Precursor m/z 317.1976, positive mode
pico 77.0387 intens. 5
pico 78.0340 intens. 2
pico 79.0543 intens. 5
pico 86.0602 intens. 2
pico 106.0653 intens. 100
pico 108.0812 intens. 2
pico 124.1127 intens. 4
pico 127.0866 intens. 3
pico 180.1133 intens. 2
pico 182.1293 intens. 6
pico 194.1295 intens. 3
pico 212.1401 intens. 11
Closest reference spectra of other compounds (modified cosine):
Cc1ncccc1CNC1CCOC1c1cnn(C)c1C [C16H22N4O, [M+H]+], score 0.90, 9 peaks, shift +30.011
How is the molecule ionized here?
[M+H]+
Theoretical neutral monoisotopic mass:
316.1899
Candidate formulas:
C9H26ClFN8O (+0.3 ppm), C8H26FN8O2P (+0.9 ppm), C17H24N4O2 (+1.3 ppm), C15H29N2O3P (-4.0 ppm), C11H26F2N4O4 (-6.0 ppm); 19 CHNOPSFCl formulas within 10 ppm
What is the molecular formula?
C17H24N4O2
Identify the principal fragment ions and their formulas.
212.1401 C10H18N3O2+; 194.1295 C10H16N3O+; 182.1293 C9H16N3O+; 106.0653 C7H8N+; 77.0387 C6H5+
Fragment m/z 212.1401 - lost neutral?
C7H7N
SMILES:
COCCn1cc(C2OCCC2NCc2cnccc2C)cn1
MS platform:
Bruker timsTOF Pro 2
Energy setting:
40 eV
CCS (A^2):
169.0
